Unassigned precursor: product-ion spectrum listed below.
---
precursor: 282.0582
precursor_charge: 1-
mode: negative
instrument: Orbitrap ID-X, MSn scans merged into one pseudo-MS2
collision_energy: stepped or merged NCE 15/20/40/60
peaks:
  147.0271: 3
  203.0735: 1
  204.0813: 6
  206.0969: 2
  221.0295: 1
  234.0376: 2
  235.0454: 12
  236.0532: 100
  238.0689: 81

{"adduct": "[M-H]-", "neutral_losses": "CO2 (carbon dioxide) to 238.0689, CH2O2 (formic acid (or H2O + CO)) to 236.0532", "formula": "C16H13NO2S", "smiles": "Cc1ccc(-c2csc(C(=O)O)c2-n2cccc2)cc1"}
